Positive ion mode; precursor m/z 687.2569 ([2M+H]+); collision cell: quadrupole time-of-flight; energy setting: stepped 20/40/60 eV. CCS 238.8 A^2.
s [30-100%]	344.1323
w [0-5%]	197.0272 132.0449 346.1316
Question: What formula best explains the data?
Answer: C19H21NO3S
Question: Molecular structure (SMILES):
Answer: Cc1ccc(S(C)(=O)=O)cc1C(=O)N1CCCCc2ccccc21
